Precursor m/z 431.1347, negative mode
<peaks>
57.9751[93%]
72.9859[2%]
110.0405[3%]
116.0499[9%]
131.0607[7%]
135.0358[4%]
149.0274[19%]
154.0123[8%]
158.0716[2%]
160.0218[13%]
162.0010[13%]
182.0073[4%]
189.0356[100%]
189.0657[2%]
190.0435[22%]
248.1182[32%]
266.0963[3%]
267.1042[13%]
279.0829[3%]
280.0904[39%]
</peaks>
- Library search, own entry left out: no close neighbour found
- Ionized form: [M-H]-
- Neutral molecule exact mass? 432.1420
- Molecular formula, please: C24H21FN4OS
- Annotate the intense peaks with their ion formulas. 280.0904 C16H14N3S-; 248.1182 C16H14N3-; 57.9751 CNS-
- Any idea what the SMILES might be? O=C(CSc1nnc(Cc2ccccc2)n1Cc1ccccc1)Nc1ccc(F)cc1
- MS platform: Orbitrap ID-X
- Collision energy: NCE 60
